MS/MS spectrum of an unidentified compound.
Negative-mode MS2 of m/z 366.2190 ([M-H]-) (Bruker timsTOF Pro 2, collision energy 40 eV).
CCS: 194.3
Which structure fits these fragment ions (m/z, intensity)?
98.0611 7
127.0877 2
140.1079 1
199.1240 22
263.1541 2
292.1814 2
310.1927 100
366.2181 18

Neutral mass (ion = [M-H]-): 366.2190 + 1.0073 = 367.2263 Da.
Accurate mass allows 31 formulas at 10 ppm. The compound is C22H29N3O2 (+0.8 ppm, 10 rings plus double bonds).
Key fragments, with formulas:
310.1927 C19H24N3O-, loss of C3H4O
199.1240 C13H15N2-, loss of C9H13NO2
98.0611 C5H8NO-, loss of C17H20N2O
Annotation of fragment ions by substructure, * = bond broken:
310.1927 *N1CCCC(C(=O)Nc2c(C(C)C)c(C)nc3ccccc23)C1
199.1240 *Nc1c(C(C)C)c(C)nc2ccccc12
On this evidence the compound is N-[2-methyl-3-(propan-2-yl)quinolin-4-yl]-1-propanoylpiperidine-3-carboxamide (C22H29N3O2), SMILES CCC(=O)N1CCCC(C(=O)Nc2c(C(C)C)c(C)nc3ccccc23)C1.
